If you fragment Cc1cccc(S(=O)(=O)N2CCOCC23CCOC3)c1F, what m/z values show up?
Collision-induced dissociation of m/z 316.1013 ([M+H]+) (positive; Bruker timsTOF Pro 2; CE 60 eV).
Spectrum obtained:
Mass: 77.038,83.029,83.049,89.038,109.045,125.040
height: 4,49,13,5,100,8
ann: C6H5+,-,C5H7O+,C7H5+,C7H6F+,-
